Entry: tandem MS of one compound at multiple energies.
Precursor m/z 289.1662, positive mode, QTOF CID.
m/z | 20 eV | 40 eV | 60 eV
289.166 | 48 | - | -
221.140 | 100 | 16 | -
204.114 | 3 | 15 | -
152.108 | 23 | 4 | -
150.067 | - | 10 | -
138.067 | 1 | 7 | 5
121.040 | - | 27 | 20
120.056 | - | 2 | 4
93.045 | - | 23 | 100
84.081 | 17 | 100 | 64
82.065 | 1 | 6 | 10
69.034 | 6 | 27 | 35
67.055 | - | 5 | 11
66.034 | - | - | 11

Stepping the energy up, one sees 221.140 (C11H17N4O+) lose its lead to 93.045 (C5H5N2+).
Q: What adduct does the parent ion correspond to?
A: [M+H]+
Q: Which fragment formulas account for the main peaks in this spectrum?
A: 221.140 C11H17N4O+; 204.114 C11H14N3O+; 152.108 C9H14NO+; 121.040 C6H5N2O+; 93.045 C5H5N2+; 84.081 C5H10N+; 69.034 C4H5O+; 67.055 C5H7+
Q: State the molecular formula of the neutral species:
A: C15H20N4O2
Q: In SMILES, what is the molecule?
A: O=C(C1CC1)N1CCC(NC(=O)c2cnc(C)cn2)CC1
